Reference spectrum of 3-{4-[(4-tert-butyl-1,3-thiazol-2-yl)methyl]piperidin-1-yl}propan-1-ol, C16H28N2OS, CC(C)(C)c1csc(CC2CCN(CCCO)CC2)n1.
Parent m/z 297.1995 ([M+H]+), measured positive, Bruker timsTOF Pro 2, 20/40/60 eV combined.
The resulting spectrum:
96.081 5 C6H10N+
98.097 2 C6H12N+
140.053 8 C7H10NS+
140.107 11 C8H14NO+
154.069 6 C8H12NS+
155.077 16 C8H13NS+
222.131 28 C13H20NS+
297.200 100 C16H29N2OS+
